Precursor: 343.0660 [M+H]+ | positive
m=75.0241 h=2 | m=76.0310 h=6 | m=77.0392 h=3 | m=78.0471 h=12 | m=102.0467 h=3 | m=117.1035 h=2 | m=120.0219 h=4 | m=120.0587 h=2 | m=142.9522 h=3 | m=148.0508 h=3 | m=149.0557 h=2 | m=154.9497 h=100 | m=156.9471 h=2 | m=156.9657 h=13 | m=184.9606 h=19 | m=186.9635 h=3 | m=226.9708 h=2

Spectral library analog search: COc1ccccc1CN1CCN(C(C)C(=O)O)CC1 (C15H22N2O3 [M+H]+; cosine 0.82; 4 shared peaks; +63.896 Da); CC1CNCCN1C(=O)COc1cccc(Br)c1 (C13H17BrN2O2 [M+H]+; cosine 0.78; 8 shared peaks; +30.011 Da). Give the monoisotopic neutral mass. 342.0579. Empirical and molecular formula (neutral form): C14H19BrN2O3. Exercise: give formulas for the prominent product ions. 184.9606 C7H6BrO+; 156.9657 C6H6Br+; 154.9497 C6H4Br+; 78.0471 C6H6+; 76.0310 C6H4+. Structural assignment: CC(C)NC(=O)CNC(=O)CCOc1cccc(Br)c1. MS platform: Bruker timsTOF Pro 2. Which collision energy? 60 eV. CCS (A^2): 239.4.
